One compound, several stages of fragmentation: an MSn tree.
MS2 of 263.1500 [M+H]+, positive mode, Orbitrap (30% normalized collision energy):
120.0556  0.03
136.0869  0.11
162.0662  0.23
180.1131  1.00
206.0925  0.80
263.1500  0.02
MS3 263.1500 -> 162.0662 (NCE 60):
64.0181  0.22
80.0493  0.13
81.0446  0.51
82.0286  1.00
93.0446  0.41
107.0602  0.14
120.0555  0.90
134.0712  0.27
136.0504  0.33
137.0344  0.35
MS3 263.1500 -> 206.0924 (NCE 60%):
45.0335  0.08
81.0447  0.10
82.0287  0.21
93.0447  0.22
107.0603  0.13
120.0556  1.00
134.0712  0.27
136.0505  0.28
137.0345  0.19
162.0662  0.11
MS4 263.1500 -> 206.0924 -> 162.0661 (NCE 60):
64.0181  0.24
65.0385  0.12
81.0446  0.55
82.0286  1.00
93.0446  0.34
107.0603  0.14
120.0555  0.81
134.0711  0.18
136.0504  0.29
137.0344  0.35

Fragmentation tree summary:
C13H19N4O2+ -(C5H11NO)-> C8H8N3O+
C13H19N4O2+ -(C3H7N)-> C10H12N3O2+ -(C2H4O)-> C8H8N3O+
Deduce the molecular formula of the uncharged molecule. C13H18N4O2. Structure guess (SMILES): C1CC1NC(=O)Nc1cccnc1N1CCOCC1. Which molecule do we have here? 3-cyclopropyl-1-[2-(morpholin-4-yl)pyridin-3-yl]urea.
